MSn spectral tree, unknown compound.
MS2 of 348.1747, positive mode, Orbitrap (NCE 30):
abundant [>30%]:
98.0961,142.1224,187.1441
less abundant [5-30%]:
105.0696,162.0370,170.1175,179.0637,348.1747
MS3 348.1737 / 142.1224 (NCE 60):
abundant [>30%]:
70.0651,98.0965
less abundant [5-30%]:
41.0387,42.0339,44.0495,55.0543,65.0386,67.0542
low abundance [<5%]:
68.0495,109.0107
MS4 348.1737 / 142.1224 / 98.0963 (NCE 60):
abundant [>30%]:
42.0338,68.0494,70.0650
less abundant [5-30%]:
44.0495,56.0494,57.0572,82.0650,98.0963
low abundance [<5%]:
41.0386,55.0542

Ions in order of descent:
C18H26N3O2S+, minus C10H10N2OS gives C8H16NO+, minus C2H4O gives C6H12N+
Q: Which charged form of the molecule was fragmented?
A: [M+H]+
Q: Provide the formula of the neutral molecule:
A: C18H25N3O2S
Q: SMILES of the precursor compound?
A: O=C(CN1CCCCC1CCO)NCCc1nc2ccccc2s1
